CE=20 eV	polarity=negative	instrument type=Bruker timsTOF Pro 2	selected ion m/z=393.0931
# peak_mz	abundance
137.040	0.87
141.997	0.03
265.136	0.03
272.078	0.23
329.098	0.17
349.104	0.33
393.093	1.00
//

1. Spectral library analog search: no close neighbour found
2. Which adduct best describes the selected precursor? [M-H]-
3. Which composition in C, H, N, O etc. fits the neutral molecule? C18H19FN2O5S
4. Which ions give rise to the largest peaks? 349.104 C17H18FN2O3S-; 272.078 C12H15FNO3S-; 137.040 C8H6FO-
5. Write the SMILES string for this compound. CC1(C)COC(c2cccc(F)c2)CN1S(=O)(=O)c1cncc(C(=O)O)c1
